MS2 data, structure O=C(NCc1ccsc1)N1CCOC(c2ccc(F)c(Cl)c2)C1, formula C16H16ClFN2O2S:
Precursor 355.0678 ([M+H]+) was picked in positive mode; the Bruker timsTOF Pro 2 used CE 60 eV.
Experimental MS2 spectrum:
97.011 100
101.039 10 C8H5+
121.046 6 C8H6F+
134.053 6 C9H7F+
135.049 9
136.057 11 C8H7FN+
137.064 22
143.007 18
146.053 11 C10H7F+
148.057 26 C9H7FN+
162.072 6 C10H9FN+
171.025 10
CCS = 182.5
